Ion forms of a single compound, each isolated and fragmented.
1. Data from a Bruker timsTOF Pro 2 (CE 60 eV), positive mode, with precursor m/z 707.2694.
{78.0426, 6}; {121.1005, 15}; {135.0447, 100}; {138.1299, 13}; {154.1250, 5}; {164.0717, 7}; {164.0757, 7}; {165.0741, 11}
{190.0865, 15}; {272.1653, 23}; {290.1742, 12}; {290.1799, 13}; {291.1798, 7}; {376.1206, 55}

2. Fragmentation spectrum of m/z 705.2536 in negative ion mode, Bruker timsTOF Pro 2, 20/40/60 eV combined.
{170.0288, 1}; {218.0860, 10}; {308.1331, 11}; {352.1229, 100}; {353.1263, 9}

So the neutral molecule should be 353.1311 from 707.2694 as [2M+H]+, 353.1304 from 705.2536 as [2M-H]-.
1. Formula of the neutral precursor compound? C17H23NO5S
2. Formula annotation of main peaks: from the [2M-H]- precursor, 352.1229 C17H22NO5S-, 308.1331 C16H22NO3S-, 218.0860 C9H16NO3S-
3. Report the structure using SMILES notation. O=C(O)c1cccc(CS(=O)(=O)NCC2CCC3(CCCC3)O2)c1
